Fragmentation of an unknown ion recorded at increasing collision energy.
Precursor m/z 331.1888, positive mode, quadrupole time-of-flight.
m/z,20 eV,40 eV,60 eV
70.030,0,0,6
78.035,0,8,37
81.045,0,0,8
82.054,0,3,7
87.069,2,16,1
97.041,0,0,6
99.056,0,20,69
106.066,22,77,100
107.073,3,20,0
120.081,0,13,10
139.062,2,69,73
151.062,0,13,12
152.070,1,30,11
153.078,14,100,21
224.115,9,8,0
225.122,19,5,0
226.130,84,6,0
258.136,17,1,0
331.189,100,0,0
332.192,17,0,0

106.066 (C7H8N+) becomes the base peak at high energy, while 331.189 (C16H23N6O2+) holds that role at low energy.
Ionization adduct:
[M+H]+
Formula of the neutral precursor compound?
C16H22N6O2
SMILES:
CC(c1ccccn1)N1CCn2c(nn(CC(=O)N(C)C)c2=O)C1
Give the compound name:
N,N-dimethyl-2-{3-oxo-7-[1-(pyridin-2-yl)ethyl]-2H,3H,5H,6H,7H,8H-[1,2,4]triazolo[4,3-a]pyrazin-2-yl}acetamide
